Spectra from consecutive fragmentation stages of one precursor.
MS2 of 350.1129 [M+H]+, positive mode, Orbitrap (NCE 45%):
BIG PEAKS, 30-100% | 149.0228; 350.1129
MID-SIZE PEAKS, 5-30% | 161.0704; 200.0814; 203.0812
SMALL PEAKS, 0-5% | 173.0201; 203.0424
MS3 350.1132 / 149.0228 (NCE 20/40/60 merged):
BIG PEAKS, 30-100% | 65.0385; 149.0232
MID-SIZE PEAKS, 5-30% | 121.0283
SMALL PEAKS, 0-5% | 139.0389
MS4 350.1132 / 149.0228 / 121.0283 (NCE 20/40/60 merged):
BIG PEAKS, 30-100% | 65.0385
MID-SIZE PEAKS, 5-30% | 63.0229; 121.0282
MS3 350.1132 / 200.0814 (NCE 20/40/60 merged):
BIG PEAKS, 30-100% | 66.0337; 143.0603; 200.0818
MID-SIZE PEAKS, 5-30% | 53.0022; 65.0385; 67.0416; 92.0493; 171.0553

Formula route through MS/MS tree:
C19H16N3O4+, minus C11H11N3O gives C8H5O3+, minus CO gives C7H5O2+
C19H16N3O4+, minus C8H6O3 gives C11H10N3O+
1. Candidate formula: C19H15N3O4
2. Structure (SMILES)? Cn1nc(-c2ccc(NC(=O)c3ccc4c(c3)OCO4)cc2)ccc1=O
